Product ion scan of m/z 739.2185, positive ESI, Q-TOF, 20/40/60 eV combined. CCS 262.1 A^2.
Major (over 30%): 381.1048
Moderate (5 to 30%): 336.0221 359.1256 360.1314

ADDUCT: [2M+Na]+
FORMULA: C19H19FN2O2S
